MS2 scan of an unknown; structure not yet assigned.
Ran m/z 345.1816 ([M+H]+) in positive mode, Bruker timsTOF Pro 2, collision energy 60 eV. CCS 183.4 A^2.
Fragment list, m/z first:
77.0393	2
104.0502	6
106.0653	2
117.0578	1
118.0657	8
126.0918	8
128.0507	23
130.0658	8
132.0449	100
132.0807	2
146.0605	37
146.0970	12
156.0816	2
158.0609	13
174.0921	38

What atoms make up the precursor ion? C19H25N2O4+. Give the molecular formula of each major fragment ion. 174.0921 C11H12NO+; 158.0609 C10H8NO+; 146.0970 C10H12N+; 146.0605 C9H8NO+; 132.0449 C8H6NO+; 130.0658 C9H8N+; 128.0507 C9H6N+; 118.0657 C8H8N+. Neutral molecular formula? C19H24N2O4. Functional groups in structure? carboxylic acid; amide; lactam; benzene ring; piperidine. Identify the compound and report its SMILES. O=C(O)CC1CCCN(C(=O)CCC2Cc3ccccc3NC2=O)C1.
